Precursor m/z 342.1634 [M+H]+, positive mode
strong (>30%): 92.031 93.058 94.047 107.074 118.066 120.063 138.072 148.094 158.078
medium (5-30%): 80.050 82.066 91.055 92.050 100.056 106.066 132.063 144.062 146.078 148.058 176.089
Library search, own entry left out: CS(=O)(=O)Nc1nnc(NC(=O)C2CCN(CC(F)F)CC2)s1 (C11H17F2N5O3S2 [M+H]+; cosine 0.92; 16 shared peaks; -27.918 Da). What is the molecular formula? C16H21F2N3O3. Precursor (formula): C16H22F2N3O3+. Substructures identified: amide, tertiary amine, benzene ring, piperidine. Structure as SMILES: NC(=O)COc1cccc(NC(=O)C2CCN(CC(F)F)CC2)c1. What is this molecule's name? N-[3-(carbamoylmethoxy)phenyl]-1-(2,2-difluoroethyl)piperidine-4-carboxamide. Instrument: Bruker timsTOF Pro 2. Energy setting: 60 eV. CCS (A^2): 173.2.
